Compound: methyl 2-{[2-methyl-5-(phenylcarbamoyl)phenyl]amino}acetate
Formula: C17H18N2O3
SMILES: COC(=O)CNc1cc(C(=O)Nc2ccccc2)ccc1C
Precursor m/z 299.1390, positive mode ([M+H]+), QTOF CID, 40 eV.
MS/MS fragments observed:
#1 (77.0385 99) [C6H5+]
#2 (91.0544 175) [C7H7+]
#3 (92.0510 116) [C6H6N+]
#4 (117.0583 105) [C8H7N+]
#5 (118.0655 999) [C8H8N+]
#6 (120.0446 86) [C7H6NO+]
#7 (120.0812 707) [C8H10N+]
#8 (134.0605 85) [C8H8NO+]
#9 (146.0607 412) [C9H8NO+]
#10 (178.0867 116) [C10H12NO2+]
#11 (206.0820 218) [C11H12NO3+]
#12 (239.1182 210) [C15H15N2O+]
